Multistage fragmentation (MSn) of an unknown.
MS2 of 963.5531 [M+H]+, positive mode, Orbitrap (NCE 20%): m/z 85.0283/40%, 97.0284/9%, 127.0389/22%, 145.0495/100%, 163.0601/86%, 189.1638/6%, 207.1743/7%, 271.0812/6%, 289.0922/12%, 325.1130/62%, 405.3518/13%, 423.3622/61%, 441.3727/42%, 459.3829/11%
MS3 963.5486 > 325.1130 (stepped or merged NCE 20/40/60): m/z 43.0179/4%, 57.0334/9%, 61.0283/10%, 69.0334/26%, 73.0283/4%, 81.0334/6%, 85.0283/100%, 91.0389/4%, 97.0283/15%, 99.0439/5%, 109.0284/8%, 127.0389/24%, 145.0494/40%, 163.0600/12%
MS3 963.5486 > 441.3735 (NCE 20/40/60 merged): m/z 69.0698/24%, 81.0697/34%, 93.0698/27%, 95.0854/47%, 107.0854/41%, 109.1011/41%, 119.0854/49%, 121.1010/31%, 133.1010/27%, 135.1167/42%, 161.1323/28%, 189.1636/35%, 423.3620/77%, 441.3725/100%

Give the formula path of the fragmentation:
C48H83O19+ -(C18H34O17)-> C30H49O2+
What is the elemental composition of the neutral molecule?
C48H82O19
Title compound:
Mogroside III A1
Annotated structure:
CC(CCC(OC1OC(COC2OC(CO)C(O)C(O)C2O)C(O)C(O)C1OC1OC(CO)C(O)C(O)C1O)C(C)(C)O)C1CCC2(C)C3CC=C4C(CCC(O)C4(C)C)C3(C)C(O)CC12C
